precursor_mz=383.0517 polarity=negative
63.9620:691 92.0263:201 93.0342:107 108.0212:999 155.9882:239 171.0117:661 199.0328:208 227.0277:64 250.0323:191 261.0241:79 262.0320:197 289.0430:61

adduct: [M-H]-
candidate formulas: C19H19ClF2S2 (+1.3 ppm), C16H20ClF3OS2 (-1.7 ppm), C10H15F2N6O4PS (+2.2 ppm), C13H21ClN2O5S2 (+2.4 ppm), C19H16N2O3S2 (-3.3 ppm); 105 CHNOPSFCl formulas within 5 ppm
formula: C19H16N2O3S2
smiles: O(C)c1ccc(S(=O)(=O)Nc2cc(-c3csc(C#N)c3)ccc2C)cc1
instrument: Orbitrap ID-X
collision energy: 60% (normalized)
